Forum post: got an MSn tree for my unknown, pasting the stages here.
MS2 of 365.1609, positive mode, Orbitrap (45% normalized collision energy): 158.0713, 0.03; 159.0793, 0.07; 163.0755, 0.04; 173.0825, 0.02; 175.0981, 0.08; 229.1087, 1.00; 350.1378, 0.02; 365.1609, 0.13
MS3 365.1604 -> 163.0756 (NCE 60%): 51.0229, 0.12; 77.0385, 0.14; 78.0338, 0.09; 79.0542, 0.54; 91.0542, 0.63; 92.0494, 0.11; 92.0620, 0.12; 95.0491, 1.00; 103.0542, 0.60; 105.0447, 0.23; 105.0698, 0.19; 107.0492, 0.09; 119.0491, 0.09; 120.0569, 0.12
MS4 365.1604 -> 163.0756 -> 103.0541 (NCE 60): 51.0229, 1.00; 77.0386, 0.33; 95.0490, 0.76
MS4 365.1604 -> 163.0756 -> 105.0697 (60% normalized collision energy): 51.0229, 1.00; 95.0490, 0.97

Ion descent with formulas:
C20H21N4O3+ -(C10H10N4O)-> C10H11O2+ -(C2H4O2)-> C8H7+
C20H21N4O3+ -(C10H10N4O)-> C10H11O2+ -(C2H2O2)-> C8H9+
Adduct: [M+H]+
Formula: C20H20N4O3
Smiles: COc1ccc2c(c1)CC(C(=O)NCc1ccnc(-n3ccnc3)c1)CO2
